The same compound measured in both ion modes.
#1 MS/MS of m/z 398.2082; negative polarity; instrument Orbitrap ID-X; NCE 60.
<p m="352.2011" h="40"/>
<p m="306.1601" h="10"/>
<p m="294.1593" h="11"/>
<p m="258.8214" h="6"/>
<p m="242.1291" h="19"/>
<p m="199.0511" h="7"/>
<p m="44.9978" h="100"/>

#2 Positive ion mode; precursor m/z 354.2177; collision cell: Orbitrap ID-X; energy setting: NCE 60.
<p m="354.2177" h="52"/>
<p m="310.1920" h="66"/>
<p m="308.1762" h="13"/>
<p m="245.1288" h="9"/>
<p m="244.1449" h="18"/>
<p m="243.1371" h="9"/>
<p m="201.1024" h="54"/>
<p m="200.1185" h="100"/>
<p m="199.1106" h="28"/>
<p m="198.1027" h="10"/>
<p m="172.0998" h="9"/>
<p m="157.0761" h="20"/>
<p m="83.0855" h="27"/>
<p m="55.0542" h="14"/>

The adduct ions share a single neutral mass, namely 353.2100 from 398.2082 as [M+HCOO]-; 353.2104 from 354.2177 as [M+H]+.
- Which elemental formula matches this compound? C21H27N3O2
- Which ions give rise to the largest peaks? from the [M+HCOO]- precursor, 306.1601 C19H20N3O-; 242.1291 C14H16N3O-
- What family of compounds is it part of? Aminoquinolines and derivatives
- Annotation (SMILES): Cc1cc(N2CCOCC2)nc2ccc(NC(=O)C3CCCCC3)cc12
